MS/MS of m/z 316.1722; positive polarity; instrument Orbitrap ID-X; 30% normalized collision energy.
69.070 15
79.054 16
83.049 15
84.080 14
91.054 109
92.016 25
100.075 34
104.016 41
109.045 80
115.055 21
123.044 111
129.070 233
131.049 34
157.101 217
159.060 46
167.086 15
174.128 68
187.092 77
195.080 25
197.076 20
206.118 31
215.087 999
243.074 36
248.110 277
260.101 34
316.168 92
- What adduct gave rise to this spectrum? [M+H]+
- Formula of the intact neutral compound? C19H25NOS
- Resolved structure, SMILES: S(CC(=O)N1CC2(CC(c3ccccc3)C2)C1)C1CCCC1
